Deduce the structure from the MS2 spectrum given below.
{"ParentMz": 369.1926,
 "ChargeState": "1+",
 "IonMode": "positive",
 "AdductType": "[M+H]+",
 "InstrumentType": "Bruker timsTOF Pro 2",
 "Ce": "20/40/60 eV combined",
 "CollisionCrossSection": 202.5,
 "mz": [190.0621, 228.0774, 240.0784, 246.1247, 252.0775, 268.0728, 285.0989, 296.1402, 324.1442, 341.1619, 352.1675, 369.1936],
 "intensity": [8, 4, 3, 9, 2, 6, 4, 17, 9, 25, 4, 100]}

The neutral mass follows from [M+H]+ as 369.1926 - 1.0073 = 368.1853 Da.
Neutral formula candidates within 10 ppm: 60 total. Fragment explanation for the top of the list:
C13H24N10OS -0.6 ppm, 90%
C20H24N4O3 +1.3 ppm, 90%
C14H30Cl2N6O -1.3 ppm, 90%
Coverage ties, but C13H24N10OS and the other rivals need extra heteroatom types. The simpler C20H24N4O3 is right (+1.3 ppm; RDBE 11).
With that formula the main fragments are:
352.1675 C20H22N3O3+, loss of ammonia (H3N)
341.1619 C18H21N4O3+, loss of ethylene (C2H4)
296.1402 C17H18N3O2+, loss of C3H7NO
285.0989 C14H13N4O3+, loss of C6H12
268.0728 C14H10N3O3+, loss of C6H15N
246.1247 C13H16N3O2+, loss of C7H9NO
228.0774 C12H10N3O2+, loss of C8H15NO
190.0621 C9H8N3O2+, loss of C11H17NO
Pieces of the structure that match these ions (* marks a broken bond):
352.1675 *C(=O)c1ccc(NC(=O)c2coc(C3CCC3)n2)cc1N1CCCCC1
246.1247 *C(=O)Nc1ccc(C(N)=O)c(N2CCCCC2)c1
The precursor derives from N-[4-carbamoyl-3-(piperidin-1-yl)phenyl]-2-cyclobutyl-1,3-oxazole-4-carboxamide (C20H24N4O3), SMILES NC(=O)c1ccc(NC(=O)c2coc(C3CCC3)n2)cc1N1CCCCC1.
